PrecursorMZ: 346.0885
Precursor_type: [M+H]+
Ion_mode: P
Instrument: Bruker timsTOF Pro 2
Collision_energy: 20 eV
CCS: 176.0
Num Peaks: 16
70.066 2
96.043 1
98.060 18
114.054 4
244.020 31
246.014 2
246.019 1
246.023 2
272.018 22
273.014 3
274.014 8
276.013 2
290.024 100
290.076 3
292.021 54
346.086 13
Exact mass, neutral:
345.0802
Which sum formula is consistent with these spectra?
C15H20ClNO4S
What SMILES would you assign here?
CC(C)(C)OC(=O)C1CCN(S(=O)(=O)c2ccccc2Cl)C1
Putative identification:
tert-butyl 1-(2-chlorobenzenesulfonyl)pyrrolidine-3-carboxylate
